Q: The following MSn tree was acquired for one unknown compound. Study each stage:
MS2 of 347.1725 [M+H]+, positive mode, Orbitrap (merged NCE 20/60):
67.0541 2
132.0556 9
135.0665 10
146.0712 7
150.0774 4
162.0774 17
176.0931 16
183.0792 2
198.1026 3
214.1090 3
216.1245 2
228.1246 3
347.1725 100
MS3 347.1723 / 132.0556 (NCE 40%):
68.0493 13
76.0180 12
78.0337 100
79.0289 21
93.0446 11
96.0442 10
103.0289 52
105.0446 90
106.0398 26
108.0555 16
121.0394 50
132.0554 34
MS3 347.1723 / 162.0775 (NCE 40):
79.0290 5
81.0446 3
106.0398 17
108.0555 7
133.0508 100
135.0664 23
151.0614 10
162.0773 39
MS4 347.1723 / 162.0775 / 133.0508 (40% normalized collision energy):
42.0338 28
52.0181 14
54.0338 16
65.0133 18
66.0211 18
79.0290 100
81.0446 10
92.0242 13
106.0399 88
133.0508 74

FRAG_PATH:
C18H19N8+, minus C11H13N5 gives C7H6N3+
C18H19N8+, minus C11H11N3 gives C7H8N5+, minus CH3N gives C6H5N4+
- What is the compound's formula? C18H18N8
- Canonical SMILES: Cn1cnc2c(N3CC4CN(c5ncccc5C#N)CC4C3)ncnc21
- Library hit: 2-[5-(9-methyl-9H-purin-6-yl)-octahydropyrrolo[3,4-c]pyrrol-2-yl]pyridine-3-carbonitrile
